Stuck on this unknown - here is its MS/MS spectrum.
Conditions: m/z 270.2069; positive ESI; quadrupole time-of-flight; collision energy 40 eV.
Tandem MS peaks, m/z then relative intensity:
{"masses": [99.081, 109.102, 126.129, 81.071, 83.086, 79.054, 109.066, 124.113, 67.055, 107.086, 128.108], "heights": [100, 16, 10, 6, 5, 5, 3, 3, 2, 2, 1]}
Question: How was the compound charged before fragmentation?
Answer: [M+H]+
Question: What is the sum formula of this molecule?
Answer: C15H27NO3
Question: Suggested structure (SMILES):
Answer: CC1CC(C)OC1C(=O)NCC(O)C1CCCCC1
